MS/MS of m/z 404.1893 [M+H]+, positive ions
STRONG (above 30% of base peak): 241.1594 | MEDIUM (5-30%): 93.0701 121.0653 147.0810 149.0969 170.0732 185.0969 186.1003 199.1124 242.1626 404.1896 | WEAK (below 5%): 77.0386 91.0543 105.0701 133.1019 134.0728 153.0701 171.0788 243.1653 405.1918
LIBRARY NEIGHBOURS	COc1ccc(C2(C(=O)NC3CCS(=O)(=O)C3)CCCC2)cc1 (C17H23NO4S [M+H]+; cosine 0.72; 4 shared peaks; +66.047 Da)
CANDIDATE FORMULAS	C22H29NO4S (+0.7 ppm), C15H26F5N5S (-2.2 ppm), C18H31FN3O2PS (-9.5 ppm); 93 CHNOPSFCl formulas within 10 ppm
FORMULA	C22H29NO4S
PRECURSOR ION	C22H30NO4S+
DIAGNOSTIC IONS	77.0386 = phenyl
RDBE	9
GROUPS	amide, sulfone, methoxy, benzene ring
SMILES	C12(C(=O)NC3CCS(=O)(=O)C3)CC3CC(C1)CC(c1ccc(OC)cc1)(C3)C2
NAME	N-(1,1-dioxo-1lambda6-thiolan-3-yl)-3-(4-methoxyphenyl)adamantane-1-carboxamide
INSTRUMENT	Bruker timsTOF Pro 2
COLLISION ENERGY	stepped 20/40/60 eV
CCS	201.7
